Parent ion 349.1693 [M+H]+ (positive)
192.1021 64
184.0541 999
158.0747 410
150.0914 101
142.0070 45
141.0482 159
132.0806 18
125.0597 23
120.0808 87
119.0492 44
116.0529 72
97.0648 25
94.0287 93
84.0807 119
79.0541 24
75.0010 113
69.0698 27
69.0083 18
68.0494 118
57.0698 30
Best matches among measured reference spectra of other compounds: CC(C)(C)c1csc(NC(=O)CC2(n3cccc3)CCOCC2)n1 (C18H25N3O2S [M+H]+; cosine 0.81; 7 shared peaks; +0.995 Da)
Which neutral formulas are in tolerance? C17H24N4O2S (+0.1 ppm), C15H26FN2O4P (+1.7 ppm), C11H27Cl2FN6O (+3.7 ppm); 27 CHNOPSFCl formulas within 5 ppm
Determine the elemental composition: C17H24N4O2S
Exercise: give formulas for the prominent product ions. 184.0541 C7H10N3OS+, 158.0747 C6H12N3S+, 141.0482 C6H9N2S+
Hallmark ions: 57.0698 = butyl cation
Identity: EiM08-38804
Which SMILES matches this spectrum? O1CCC(CC(=O)Nc2nnc(CC(C)C)s2)(n2cccc2)CC1
MS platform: Orbitrap ID-X
Energy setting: 60% (normalized)
